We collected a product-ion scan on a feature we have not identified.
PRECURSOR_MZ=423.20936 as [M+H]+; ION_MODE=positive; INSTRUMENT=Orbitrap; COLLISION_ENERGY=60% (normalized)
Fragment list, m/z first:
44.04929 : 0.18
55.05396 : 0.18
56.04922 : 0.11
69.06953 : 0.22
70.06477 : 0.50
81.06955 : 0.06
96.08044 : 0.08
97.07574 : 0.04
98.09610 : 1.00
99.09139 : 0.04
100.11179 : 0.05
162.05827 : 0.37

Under [M+H]+, neutral M equals 423.20936 - 1.0073 = 422.2021 Da.
formula_candidates=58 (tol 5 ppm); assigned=C17H34N4O4S2; error=-0.2 ppm; rdbe=3
Fragment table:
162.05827 C6H12NO2S+, loss of C11H23N3O2S
98.09610 C6H12N+, loss of C11H23N3O4S2
96.08044 C6H10N+, loss of C11H25N3O4S2
81.06955 C6H9+, loss of C11H26N4O4S2
70.06477 C4H8N+, loss of C13H27N3O4S2
69.06953 C5H9+, loss of C12H26N4O4S2
56.04922 C3H6N+, loss of C14H29N3O4S2
55.05396 C4H7+, loss of C13H28N4O4S2
44.04929 C2H6N+, loss of C15H29N3O4S2
These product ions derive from O=S(=O)(N1CCCCCC1)N1CCCN(S(=O)(=O)N2CCCCCC2)CC1, molecular formula C17H34N4O4S2.
